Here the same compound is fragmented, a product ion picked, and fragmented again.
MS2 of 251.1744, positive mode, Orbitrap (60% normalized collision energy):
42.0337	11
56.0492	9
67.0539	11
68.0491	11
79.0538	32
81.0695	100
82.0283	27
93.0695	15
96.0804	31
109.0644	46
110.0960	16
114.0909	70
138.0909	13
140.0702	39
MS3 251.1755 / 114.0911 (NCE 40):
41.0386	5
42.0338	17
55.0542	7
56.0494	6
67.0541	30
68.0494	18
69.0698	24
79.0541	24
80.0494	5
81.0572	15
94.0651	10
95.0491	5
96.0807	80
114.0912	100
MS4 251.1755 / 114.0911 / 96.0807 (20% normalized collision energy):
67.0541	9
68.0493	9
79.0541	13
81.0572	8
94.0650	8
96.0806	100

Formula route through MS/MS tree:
C14H23N2O2+, minus C8H11NO gives C6H12NO+, minus H2O gives C6H10N+
{"adduct": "[M+H]+", "formula": "C14H22N2O2", "smiles": "C1C2CCC(CN1C(=O)C1CC13CCNCC3)O2"}
